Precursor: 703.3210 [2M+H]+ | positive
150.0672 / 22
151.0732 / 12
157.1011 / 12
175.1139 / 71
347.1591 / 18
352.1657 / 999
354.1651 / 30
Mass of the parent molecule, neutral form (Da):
351.1583
Suggest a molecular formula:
C20H21N3O3
Main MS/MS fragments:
352.1657 C20H22N3O3+
Detected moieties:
amide; benzene ring; pyridine
In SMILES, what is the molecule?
O1CCC(C(=O)Nc2cnc3onc(C)c3c2)(c2ccc(C)cc2)CC1
Known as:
N-{3-methyl-[1,2]oxazolo[5,4-b]pyridin-5-yl}-4-(4-methylphenyl)oxane-4-carboxamide
Instrument:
Bruker timsTOF Pro 2
CE:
40 eV
Collision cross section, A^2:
268.9
